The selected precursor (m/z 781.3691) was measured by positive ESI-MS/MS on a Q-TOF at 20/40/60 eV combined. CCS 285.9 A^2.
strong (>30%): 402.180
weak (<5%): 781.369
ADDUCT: [2M+Na]+
NEUTRAL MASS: 379.1896
FORMULA: C22H25N3O3
